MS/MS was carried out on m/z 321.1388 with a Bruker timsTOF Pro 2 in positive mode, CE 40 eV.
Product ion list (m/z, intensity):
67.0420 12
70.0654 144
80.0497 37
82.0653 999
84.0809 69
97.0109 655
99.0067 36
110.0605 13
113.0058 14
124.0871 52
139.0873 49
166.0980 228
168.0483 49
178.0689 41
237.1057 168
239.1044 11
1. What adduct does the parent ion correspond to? [M+H]+
2. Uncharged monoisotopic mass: 320.1307
3. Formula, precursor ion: C15H21N4O2S+
4. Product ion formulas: 166.0980 C8H12N3O+, 97.0109 C5H5S+, 82.0653 C5H8N+
5. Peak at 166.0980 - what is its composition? C8H12N3O+
6. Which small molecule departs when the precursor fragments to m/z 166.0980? C7H9NOS
7. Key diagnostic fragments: 70.0654 = pyrrolinium (proline/pyrrolidine immonium)
8. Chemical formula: C15H20N4O2S
9. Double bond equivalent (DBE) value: 8
10. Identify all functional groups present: amide; tertiary amine; pyrrolidine; thiophene
11. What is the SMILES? Cc1nc(C2CCCN2CC(=O)N(C)Cc2ccsc2)no1
12. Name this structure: N-methyl-2-[2-(5-methyl-1,2,4-oxadiazol-3-yl)pyrrolidin-1-yl]-N-[(thiophen-3-yl)methyl]acetamide
